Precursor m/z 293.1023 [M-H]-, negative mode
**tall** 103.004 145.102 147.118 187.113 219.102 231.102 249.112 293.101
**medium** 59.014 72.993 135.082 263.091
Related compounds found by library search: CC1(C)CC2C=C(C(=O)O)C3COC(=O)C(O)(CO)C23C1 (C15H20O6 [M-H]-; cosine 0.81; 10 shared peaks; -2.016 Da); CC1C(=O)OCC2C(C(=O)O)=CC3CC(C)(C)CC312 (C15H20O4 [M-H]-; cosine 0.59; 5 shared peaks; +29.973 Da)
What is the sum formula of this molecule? C15H18O6
Parent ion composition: C15H17O6-
What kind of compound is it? Lipids and lipid-like molecules > Prenol lipids > Terpene lactones
What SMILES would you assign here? CC1=CC23C(COC(=O)C2(O)CO)C(C(=O)O)=CC3C1C
Identified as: Pentalenolactone O
Which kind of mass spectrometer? Orbitrap ID-X
Collision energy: NCE 30%
